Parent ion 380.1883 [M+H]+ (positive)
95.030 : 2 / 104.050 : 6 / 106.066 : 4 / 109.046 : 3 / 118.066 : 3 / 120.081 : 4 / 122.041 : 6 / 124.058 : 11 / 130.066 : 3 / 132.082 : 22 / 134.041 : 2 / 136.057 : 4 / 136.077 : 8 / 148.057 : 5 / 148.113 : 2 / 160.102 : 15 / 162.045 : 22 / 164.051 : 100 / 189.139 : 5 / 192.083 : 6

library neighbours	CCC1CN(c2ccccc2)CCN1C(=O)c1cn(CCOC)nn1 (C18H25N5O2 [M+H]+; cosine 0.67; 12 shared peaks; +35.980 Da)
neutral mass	379.1808
candidate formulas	C21H22FN5O (+0.5 ppm), C18H23F2N5O2 (-2.5 ppm), C23H25NO4 (+7.0 ppm); 63 CHNOPSFCl formulas within 10 ppm
formula	C21H22FN5O
groups	amide; aniline nitrogen; benzene ring; piperazine; aryl fluoride
smiles	CCC1CN(c2ccccc2)CCN1C(=O)c1cn(-c2ccc(F)cc2)nn1
instrument	Bruker timsTOF Pro 2
collision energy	40 eV
ccs	199.2
